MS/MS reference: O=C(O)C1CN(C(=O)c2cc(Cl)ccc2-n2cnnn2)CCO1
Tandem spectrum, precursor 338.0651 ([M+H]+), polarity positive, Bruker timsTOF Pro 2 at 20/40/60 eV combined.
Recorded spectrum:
30-100% | 179.001; 123.995 [C6H3ClN+]
5-30% | 264.054; 151.006; 310.060; 208.028; 166.006 [C8H5ClNO+]; 132.066 [C5H10NO3+]
0-5% | 86.061 [C4H8NO+]; 220.028; 236.060; 246.044; 185.059
CCS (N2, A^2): 169.2
